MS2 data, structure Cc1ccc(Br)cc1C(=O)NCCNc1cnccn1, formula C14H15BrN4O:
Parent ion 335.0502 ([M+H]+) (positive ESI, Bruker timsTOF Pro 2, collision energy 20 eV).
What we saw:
mz,intensity,formula
122.0720,12,C6H8N3+
196.9606,100,C8H6BrO+
240.0027,70,C10H11BrNO+
317.0403,12,C14H14BrN4+
318.0240,4,C14H13BrN3O+
335.0506,69,C14H16BrN4O+
Collision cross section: 172.4
